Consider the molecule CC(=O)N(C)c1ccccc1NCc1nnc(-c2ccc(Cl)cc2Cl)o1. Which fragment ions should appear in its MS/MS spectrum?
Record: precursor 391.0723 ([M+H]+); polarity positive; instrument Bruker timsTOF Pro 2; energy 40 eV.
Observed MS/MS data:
119.0607,"15" (C7H7N2+);120.0687,"20" (C7H8N2+);133.0766,"10" (C8H9N2+);134.0844,"6" (C8H10N2+);135.0921,"100" (C8H11N2+);146.0844,"9" (C9H10N2+);147.0924,"23" (C9H11N2+);159.0920,"52" (C10H11N2+);
159.9720,"4";171.9720,"11";172.9555,"4";177.1029,"7" (C10H13N2O+);184.0872,"4";186.9835,"6" (C7H5Cl2N2+);202.0983,"11";214.9777,"6" (C8H5Cl2N2O+);
228.9938,"4" (C9H7Cl2N2O+);373.0630,"4" (C18H15Cl2N4O+)
